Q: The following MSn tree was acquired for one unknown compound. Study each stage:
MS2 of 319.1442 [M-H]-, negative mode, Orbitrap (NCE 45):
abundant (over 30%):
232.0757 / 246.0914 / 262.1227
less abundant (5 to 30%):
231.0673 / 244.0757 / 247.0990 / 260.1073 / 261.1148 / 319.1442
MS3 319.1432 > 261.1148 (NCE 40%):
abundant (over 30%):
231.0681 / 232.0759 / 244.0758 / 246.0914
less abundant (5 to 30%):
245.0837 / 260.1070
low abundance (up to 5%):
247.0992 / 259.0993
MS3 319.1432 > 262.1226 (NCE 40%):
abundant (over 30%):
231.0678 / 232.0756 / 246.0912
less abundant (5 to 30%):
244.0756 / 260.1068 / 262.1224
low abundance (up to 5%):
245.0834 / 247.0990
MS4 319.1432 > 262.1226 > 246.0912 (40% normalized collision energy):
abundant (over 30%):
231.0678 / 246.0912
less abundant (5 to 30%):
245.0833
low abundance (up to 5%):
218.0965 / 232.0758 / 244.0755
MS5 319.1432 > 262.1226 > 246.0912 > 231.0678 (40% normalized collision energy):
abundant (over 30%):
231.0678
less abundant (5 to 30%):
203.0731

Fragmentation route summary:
C20H19N2O2- -(C2H4NO)-> C18H15NO-
C20H19N2O2- -(C2H3NO)-> C18H16NO- -(CH4)-> C17H12NO- -(CH3)-> C16H9NO-
Question: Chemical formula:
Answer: C20H20N2O2
Question: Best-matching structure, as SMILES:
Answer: COc1cccc(-c2[nH]c3ccccc3c2C2CCC(=O)N2C)c1
